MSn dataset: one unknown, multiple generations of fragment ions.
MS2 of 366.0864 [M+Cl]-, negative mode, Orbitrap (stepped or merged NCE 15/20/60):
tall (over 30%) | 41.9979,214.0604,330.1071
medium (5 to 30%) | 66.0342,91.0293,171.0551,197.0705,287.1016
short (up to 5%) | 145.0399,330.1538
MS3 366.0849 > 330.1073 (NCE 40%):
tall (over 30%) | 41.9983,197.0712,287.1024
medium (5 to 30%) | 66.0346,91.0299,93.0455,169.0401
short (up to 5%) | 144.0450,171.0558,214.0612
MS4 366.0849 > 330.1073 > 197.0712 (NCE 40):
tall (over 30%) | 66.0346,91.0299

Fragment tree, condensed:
C16H17ClN3O5- -(ClH)-> C16H16N3O5-
1. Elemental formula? C16H17N3O5
2. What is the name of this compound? N4-Benzoyl-2'-deoxycytidine
3. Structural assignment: O=C(Nc1ccn(C2CC(O)C(CO)O2)c(=O)n1)c1ccccc1
